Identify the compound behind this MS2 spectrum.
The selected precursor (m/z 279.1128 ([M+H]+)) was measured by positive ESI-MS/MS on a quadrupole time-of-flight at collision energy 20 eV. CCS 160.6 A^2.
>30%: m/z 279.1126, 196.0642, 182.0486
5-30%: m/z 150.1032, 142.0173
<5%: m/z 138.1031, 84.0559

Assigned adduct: [M+H]+. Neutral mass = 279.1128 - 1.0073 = 278.1055 Da.
There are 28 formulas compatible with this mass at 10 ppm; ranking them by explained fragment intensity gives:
C8H16FN6O2P -0.4 ppm, 100%
C9H18N4O4S +2.3 ppm, 100%
C12H15ClN6 +3.1 ppm, 100%
C17H14N2O2 0.0 ppm, 65%
C10H11FN8O +5.5 ppm, 58%
Coverage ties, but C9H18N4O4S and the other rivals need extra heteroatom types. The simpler C12H15ClN6 is right (+3.1 ppm; RDBE 8).
Consistent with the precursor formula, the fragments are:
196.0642 C9H11ClN3+, loss of C3H5N3
182.0486 C8H9ClN3+, loss of C4H7N3
150.1032 C8H12N3+, loss of C4H4ClN3
142.0173 C5H5ClN3+, loss of C7H11N3
138.1031 C7H12N3+, loss of C5H4ClN3
Structural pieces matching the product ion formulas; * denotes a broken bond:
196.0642 *C1CCCCN1c1ncc(Cl)cn1
182.0486 *CCCCN(*)c1ncc(Cl)cn1
150.1032 *CCCCC(*)c1n[nH]c(C)n1
142.0173 *CN(*)c1ncc(Cl)cn1
The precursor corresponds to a C12H15ClN6 species with structure c1(N2CCCCC2c2n[nH]c(C)n2)ncc(Cl)cn1.
